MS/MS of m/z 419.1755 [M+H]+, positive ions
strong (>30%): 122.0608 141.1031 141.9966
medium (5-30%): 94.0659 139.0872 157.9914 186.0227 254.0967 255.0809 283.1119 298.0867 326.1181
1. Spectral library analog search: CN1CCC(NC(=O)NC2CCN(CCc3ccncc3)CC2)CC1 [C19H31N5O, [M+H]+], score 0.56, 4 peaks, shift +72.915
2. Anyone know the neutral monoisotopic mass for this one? 418.1675
3. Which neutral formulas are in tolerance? C20H32ClFN2S2 (+0.7 ppm), C20H26N4O4S (+1.8 ppm), C17H28Cl2N6O2 (+7.5 ppm), C17H27ClF4N2O3 (+8.6 ppm), C25H23F5 (-9.0 ppm); 153 CHNOPSFCl formulas within 10 ppm
4. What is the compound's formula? C20H26N4O4S
5. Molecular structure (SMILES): CCOc1ccncc1S(=O)(=O)N1CCCCC1CNC(=O)Nc1ccccc1
6. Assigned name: 3-({1-[(4-ethoxypyridin-3-yl)sulfonyl]piperidin-2-yl}methyl)-1-phenylurea
7. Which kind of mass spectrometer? Bruker timsTOF Pro 2
8. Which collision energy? 40 eV
9. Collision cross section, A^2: 193.9
